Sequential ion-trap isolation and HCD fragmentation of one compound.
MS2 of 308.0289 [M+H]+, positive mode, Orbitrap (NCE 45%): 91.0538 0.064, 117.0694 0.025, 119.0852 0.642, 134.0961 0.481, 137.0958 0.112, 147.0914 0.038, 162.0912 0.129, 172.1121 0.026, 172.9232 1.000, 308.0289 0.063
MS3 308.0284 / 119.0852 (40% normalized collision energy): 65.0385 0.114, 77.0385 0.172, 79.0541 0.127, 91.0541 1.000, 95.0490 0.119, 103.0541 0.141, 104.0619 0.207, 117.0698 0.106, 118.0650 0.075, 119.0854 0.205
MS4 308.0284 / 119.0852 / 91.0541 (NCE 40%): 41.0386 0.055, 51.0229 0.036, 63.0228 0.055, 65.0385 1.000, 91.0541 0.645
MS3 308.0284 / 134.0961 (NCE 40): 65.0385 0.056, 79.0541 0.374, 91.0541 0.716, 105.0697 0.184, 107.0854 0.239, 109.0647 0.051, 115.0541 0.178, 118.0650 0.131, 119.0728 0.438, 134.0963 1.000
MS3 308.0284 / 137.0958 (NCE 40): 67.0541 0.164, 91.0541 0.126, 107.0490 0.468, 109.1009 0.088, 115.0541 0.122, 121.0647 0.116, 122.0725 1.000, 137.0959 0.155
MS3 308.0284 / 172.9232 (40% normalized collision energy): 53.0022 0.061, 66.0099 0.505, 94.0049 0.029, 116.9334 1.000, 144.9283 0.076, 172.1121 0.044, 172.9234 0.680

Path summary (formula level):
C14H15BrNO2+, minus C5H4BrNO2 gives C9H11+, minus C2H4 gives C7H7+
C14H15BrNO2+, minus C5H3BrO2 gives C9H12N+
C14H15BrNO2+, minus C9H13N gives C5H2BrO2+
Question: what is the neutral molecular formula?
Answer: C14H14BrNO2
Question: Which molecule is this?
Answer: 5-bromo-N-mesityl-2-furamide
Question: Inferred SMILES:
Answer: Cc1cc(C)c(NC(=O)c2ccc(Br)o2)c(C)c1
